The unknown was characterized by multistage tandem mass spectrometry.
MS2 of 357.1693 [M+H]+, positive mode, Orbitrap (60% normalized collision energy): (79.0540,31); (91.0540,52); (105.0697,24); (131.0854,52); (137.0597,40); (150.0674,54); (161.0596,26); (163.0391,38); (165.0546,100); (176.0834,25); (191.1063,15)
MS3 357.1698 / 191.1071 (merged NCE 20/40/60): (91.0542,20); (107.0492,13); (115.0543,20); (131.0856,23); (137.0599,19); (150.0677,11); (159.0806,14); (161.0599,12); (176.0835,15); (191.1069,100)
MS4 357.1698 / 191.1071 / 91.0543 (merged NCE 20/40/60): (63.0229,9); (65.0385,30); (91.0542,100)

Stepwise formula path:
C21H25O5+, minus C9H10O3 gives C12H15O2+, minus C5H8O2 gives C7H7+
Neutral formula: C21H24O5. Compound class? Phenylpropanoids and polyketides / Stilbenes. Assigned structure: C=CCc1cc(OC)c(O)c(C(C)C(=O)c2ccc(OC)c(OC)c2)c1. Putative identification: Carinatone.
